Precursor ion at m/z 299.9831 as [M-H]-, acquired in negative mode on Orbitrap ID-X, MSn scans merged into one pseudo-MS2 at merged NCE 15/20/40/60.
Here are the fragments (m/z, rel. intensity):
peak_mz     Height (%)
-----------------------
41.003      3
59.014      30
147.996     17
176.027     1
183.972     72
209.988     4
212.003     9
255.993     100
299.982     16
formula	C12H9Cl2NO4
smiles	O=C(O)CCc1c(C(=O)O)[nH]c2cc(Cl)cc(Cl)c12
